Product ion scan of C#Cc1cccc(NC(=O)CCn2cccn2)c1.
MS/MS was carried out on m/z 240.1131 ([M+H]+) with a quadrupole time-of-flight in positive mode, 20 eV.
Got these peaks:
# strong (over 30%)
172.0761 [C11H10NO+] 123.0554 [C6H7N2O+]
# medium (5 to 30%)
154.0652 [C11H8N+] 130.0656 [C9H8N+] 118.0657 [C8H8N+] 69.0448 [C3H5N2+]
CCS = 157.2
